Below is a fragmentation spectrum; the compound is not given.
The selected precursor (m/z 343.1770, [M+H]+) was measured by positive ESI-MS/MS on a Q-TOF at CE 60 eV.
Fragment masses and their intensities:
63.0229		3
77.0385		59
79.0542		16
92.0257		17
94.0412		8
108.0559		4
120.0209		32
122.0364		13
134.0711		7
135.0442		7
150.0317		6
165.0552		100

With [M+H]+ as the ion type, we get M = 343.1770 - 1.0073 = 342.1697.
Searched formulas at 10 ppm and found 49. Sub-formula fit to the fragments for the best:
C11H22N10OS -0.4 ppm, 100%
C18H22N4O3 +1.6 ppm, 100%
C15H23FN4O4 -1.8 ppm, 100%
C16H27N2O4P -3.3 ppm, 100%
C17H26O7 +5.5 ppm, 100%
Coverage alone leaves C18H22N4O3 and C17H26O7 tied. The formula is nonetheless C18H22N4O3 (+1.6 ppm, RDBE 10).
Subformula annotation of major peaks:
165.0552 C9H9O3+, loss of C9H14N4
94.0412 C4H4N3+, loss of C14H19NO3
92.0257 C4H2N3+, loss of C14H21NO3
79.0542 C6H7+, loss of C12H16N4O3
77.0385 C6H5+, loss of C12H18N4O3; phenyl
Note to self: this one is COc1cc(CNC2CCCN(c3ncccn3)C2)cc2c1OCO2, C18H22N4O3.
